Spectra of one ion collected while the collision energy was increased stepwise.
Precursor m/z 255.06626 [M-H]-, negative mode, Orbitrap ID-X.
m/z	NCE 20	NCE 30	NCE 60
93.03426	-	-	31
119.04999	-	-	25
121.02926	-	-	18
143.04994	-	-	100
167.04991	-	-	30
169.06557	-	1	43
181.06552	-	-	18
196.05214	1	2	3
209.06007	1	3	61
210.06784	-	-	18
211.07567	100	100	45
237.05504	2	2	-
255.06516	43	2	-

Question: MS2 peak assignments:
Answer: 211.07567 C14H11O2-, 210.06784 C14H10O2-, 209.06007 C14H9O2-, 181.06552 C13H9O-, 121.02926 C7H5O2-, 119.04999 C8H7O-, 93.03426 C6H5O-
Question: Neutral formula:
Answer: C15H12O4
Question: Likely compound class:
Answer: Organoheterocyclic compounds > Benzopyrans > 2-benzopyrans
Question: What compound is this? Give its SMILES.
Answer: O=C1OC(c2ccc(O)cc2)Cc2cccc(O)c21
Question: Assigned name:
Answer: Hydrangenol
